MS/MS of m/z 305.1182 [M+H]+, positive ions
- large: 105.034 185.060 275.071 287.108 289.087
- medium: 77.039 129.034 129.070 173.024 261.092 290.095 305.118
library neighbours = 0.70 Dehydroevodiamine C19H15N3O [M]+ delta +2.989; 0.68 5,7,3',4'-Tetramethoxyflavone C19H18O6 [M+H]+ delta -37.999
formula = C20H16O3
diagnostic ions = 77.039 = phenyl
np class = Shikimates and Phenylpropanoids / Flavonoids / Flavones
groups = benzene ring
name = 8,8-Dimethyl-2-phenyl-4H,8H-benzo(1,2-b:3,4-b')dipyran-4-one
smiles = CC1(C)C=Cc2c(ccc3c(=O)cc(-c4ccccc4)oc23)O1
instrument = Orbitrap ID-X
collision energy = NCE 60
